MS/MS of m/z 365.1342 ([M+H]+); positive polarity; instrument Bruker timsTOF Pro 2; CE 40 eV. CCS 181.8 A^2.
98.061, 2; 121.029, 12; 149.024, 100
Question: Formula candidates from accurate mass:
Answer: C17H20N2O7 (-0.3 ppm), C14H24ClF3O5 (+1.3 ppm), C9H23F2N6O3PS (+3.1 ppm), C11H26FN2O6PS (+9.9 ppm); 112 CHNOPSFCl formulas within 10 ppm
Question: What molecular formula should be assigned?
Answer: C17H20N2O7
Question: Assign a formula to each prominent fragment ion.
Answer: 149.024 C8H5O3+, 121.029 C7H5O2+
Question: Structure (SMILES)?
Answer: C(C(=O)O)N(CC1CN(C(=O)c2ccc3c(c2)OCO3)CCO1)C(C)=O
